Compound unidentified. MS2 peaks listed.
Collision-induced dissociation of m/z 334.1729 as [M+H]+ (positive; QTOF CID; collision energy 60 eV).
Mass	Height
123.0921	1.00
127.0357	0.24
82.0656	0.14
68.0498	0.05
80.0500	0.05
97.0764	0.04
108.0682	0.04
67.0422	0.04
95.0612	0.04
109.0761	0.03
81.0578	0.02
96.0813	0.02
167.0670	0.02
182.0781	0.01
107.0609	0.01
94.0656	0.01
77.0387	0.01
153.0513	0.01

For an [M+H]+ ion, the uncharged species has mass 334.1729 - 1.0073 = 333.1656 Da.
Mass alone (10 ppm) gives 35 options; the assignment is C18H21F2N3O, error +1.1 ppm, RDBE 9.
Product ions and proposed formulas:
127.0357 C7H5F2+, loss of C11H17N3O
123.0921 C7H11N2+, loss of C11H11F2NO
97.0764 C5H9N2+, loss of C13H13F2NO
82.0656 C5H8N+, loss of C13H14F2N2O
68.0498 C4H6N+, loss of C14H16F2N2O
Answer: C18H21F2N3O, c1(F)cccc(F)c1C1CCN(C(=O)C(C)c2c(C)n[nH]c2C)C1
